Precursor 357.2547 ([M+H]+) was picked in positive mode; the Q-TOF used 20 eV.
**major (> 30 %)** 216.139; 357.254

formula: C22H32N2O2
smiles: CC1CCC(NC(=O)C(C)N2CC3(CCOCC3)c3ccccc32)CC1
